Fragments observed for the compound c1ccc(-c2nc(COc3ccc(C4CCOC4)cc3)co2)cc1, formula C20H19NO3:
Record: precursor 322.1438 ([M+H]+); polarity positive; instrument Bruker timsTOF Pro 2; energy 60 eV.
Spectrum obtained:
103.0547 999
77.0386 220
130.0655 65
102.0469 21
